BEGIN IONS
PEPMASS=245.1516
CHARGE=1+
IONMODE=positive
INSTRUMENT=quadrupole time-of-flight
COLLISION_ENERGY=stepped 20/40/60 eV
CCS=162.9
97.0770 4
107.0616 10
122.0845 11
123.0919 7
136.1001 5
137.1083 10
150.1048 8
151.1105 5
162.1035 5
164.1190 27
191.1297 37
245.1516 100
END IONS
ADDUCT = [M+H]+
FORMULA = C12H16N6
SMILES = CCc1cc(N2CCn3cnnc3C2)nc(C)n1
NAME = 4-ethyl-2-methyl-6-{5H,6H,7H,8H-[1,2,4]triazolo[4,3-a]pyrazin-7-yl}pyrimidine
